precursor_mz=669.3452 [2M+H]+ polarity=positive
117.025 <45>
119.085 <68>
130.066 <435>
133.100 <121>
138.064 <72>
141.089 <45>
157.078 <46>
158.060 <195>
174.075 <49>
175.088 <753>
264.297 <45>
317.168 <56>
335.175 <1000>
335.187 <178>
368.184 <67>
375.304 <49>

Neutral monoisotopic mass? 334.1681. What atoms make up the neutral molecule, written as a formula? C21H22N2O2. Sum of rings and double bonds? 12. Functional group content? amide, benzene ring, pyridine. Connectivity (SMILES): CCc1ccc(CCC(=O)NCc2cc(=O)[nH]c3ccccc23)cc1. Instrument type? Bruker timsTOF Pro 2. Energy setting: 60 eV. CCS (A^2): 248.8.
